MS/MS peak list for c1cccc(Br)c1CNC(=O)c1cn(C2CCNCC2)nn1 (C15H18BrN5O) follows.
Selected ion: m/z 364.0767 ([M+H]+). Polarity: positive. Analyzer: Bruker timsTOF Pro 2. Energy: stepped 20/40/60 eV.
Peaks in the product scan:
mz,intensity,formula
82.0662,9,C5H8N+
84.0821,100,C5H10N+
139.1114,2,
151.0872,11,
168.9657,23,C7H6Br+
185.9918,4,C7H9BrN+
252.9975,6,
281.0032,3,C10H10BrN4O+
364.0778,28,C15H19BrN5O+
